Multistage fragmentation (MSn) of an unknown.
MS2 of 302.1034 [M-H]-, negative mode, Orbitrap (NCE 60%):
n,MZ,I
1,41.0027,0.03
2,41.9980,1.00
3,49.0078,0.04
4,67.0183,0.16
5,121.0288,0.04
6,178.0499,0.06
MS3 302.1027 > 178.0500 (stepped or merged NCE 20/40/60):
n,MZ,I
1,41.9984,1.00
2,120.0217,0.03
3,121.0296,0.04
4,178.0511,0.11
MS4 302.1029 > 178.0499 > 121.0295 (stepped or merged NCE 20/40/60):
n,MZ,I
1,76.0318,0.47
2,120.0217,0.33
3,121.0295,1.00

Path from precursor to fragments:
C16H16NO5- -(C7H8O2)-> C9H8NO3- -(C2H3NO)-> C7H5O2-
Chemical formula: C16H17NO5
Q: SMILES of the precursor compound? COC(=O)c1ccc(C(=O)NCCC(O)c2ccco2)cc1
